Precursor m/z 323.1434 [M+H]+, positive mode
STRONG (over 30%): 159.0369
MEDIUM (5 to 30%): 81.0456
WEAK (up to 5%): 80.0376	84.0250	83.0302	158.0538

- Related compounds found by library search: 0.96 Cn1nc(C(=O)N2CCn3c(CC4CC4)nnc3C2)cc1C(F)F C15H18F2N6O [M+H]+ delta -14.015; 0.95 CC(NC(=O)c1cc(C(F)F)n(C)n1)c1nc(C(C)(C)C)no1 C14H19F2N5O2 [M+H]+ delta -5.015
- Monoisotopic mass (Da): 322.1354
- Anyone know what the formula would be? C14H16F2N6O
- Formula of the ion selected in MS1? C14H17F2N6O+
- What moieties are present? amide, pyrazole
- Enter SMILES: Cn1nc(C(=O)N2CCn3c(nnc3C3CC3)C2)cc1C(F)F
- MS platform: Bruker timsTOF Pro 2
- Energy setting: 60 eV
- Collision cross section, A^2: 177.3
